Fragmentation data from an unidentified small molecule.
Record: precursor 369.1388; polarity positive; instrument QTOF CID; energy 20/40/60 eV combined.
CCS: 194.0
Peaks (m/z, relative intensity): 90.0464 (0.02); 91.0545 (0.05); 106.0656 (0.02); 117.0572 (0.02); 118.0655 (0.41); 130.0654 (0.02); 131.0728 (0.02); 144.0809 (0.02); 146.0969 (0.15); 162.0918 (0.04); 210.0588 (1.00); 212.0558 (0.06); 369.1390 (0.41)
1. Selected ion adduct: [M+H]+
2. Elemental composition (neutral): C19H20N4O2S
3. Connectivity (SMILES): c1nc(NCc2ccc(N3CCCS3(=O)=O)cc2)c2cc(C)ccc2n1
4. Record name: 2-(4-{[(6-methylquinazolin-4-yl)amino]methyl}phenyl)-1lambda6,2-thiazolidine-1,1-dione
